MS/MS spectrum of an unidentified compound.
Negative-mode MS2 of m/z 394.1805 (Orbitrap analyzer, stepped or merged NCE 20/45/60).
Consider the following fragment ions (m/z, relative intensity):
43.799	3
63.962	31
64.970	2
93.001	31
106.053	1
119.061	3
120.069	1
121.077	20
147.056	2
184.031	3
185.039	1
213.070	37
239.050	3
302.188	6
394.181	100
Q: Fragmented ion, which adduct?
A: [M-H]-
Q: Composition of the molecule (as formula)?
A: C19H29N3O4S
Q: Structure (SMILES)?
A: CCS(=O)(=O)Nc1ccc(NC(=O)NC2C(C)C(OC)C23CCC3)cc1C
